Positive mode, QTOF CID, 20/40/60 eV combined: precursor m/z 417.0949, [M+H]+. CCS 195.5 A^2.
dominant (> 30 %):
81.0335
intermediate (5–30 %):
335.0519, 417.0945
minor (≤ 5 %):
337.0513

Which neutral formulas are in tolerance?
C14H22FO11P (-1.8 ppm), C18H20ClF2N2O3P (+1.9 ppm), C20H20N2O4S2 (+2.8 ppm), C21H17FO8 (-7.5 ppm); 272 CHNOPSFCl formulas within 10 ppm
Predicted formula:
C20H20N2O4S2
Fragment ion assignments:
335.0519 C15H15N2O3S2+, 81.0335 C5H5O+
Propose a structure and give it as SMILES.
CC1CCc2c(sc3nc(SC4CCOC4=O)n(Cc4ccco4)c(=O)c23)C1
